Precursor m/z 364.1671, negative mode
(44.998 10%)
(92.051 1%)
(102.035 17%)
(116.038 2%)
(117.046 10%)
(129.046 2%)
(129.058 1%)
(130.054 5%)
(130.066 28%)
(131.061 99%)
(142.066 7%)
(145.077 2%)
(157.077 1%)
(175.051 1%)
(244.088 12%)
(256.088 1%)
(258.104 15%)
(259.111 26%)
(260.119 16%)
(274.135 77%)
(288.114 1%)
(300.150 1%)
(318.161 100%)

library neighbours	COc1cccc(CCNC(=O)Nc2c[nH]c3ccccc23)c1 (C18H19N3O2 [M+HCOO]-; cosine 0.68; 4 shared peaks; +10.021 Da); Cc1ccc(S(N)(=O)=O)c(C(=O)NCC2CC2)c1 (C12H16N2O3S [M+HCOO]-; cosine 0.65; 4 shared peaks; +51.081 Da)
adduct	[M+HCOO]-
formula	C20H21N3O
smiles	Cc1[nH]c2ccccc2c1Cc1nc2ccccc2n1CC(C)O
instrument	Orbitrap ID-X, MSn scans merged into one pseudo-MS2
collision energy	stepped or merged NCE 15/20/40/60
